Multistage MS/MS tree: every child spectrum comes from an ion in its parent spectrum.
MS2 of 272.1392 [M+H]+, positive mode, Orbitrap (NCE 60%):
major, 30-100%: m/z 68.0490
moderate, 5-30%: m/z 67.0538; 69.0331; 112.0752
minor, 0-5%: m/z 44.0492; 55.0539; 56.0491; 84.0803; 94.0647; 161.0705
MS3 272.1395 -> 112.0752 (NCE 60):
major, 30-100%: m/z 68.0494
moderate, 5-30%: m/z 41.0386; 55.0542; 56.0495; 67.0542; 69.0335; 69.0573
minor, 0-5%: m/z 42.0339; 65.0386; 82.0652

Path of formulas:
C15H18N3O2+ -(C9H8N2O)-> C6H10NO+
Question: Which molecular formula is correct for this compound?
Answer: C15H17N3O2
Question: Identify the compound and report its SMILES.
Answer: O=C(CC1CCNC1)Nc1cccc(-c2cnco2)c1
